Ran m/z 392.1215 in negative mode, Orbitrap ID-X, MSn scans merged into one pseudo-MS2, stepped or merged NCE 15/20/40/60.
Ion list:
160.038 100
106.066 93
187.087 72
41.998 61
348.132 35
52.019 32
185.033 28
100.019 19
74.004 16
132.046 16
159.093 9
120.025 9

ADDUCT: [M-H]-
FORMULA: C19H18F3N3O3
SMILES: Cc1ccc(N2CC(CNC(=O)Nc3ccccc3C(F)(F)F)OC2=O)cc1
